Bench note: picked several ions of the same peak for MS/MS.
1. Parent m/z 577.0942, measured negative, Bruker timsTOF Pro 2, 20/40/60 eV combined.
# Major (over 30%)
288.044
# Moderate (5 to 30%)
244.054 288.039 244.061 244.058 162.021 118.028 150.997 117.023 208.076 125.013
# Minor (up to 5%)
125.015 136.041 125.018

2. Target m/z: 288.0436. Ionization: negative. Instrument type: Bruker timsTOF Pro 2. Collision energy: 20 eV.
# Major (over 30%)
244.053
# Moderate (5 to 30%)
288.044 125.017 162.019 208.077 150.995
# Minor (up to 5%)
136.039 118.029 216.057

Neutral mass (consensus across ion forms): 289.0507 from 577.0942 as [2M-H]-; 289.0509 from 288.0436 as [M-H]-
Chemical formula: C15H12ClNO3. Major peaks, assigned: from the [2M-H]- precursor, 288.044 C15H11ClNO3-; 244.054 C14H11ClNO-; 208.076 C14H10NO-; 162.021 C8H4NO3-; 150.997 C8H4ClO-. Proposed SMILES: O=C(Cc1ccccc1Cl)Nc1cccc(C(=O)O)c1. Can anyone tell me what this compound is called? 3-[2-(2-chlorophenyl)acetamido]benzoic acid.
